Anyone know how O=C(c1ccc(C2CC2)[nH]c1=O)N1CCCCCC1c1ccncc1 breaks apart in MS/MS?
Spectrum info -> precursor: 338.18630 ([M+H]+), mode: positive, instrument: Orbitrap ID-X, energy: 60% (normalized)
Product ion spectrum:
strong (>30%): 106.06483 [C7H8N+] 147.09152 [C9H11N2+] 176.13083 [C11H16N2+]
medium (5-30%): 79.04136 [C5H5N+] 79.05388 [C6H7+] 80.04915 [C5H6N+] 93.05701 [C6H7N+] 98.09612 [C6H12N+] 133.07579 [C8H9N2+] 134.08365 [C8H10N2+] 175.12308 [C11H15N2+]
